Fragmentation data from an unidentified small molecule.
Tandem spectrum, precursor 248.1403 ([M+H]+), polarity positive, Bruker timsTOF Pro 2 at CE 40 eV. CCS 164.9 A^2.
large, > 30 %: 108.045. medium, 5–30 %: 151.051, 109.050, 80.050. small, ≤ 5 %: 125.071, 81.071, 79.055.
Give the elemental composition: C13H17N3O2
Canonical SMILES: NC1CC(C(=O)NCc2cncc(O)c2)C2CC12
Name: rac-(1R,2R,4S,5S)-4-amino-N-[(5-hydroxypyridin-3-yl)methyl]bicyclo[3.1.0]hexane-2-carboxamide
